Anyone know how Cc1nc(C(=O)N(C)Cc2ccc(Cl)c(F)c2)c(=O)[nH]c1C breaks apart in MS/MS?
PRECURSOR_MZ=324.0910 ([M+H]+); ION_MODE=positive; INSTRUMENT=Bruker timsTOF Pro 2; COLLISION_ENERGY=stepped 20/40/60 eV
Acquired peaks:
324.0912 22
267.0705 6
174.0488 4
164.0828 2
151.0508 10
143.0062 100
123.0559 13
116.9904 3
108.0370 4
107.0296 7
